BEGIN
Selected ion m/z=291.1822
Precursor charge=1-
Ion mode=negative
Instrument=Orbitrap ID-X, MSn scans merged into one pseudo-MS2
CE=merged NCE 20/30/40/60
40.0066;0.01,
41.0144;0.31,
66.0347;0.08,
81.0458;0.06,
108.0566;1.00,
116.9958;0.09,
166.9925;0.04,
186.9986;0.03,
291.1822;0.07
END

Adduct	[M-H]-
Candidate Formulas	C15H32OS2 (+0.1 ppm), C15H24N4O2 (-1.5 ppm), C14H28O6 (+3.0 ppm), C8H21FN10O (+3.7 ppm), C8H24N10S (-3.9 ppm); 6 CHNOPSFCl formulas within 5 ppm
Formula	C15H24N4O2
Smiles	CC(Cn1cc(C2CC2)nn1)NC(=O)C1(C)CCCOC1
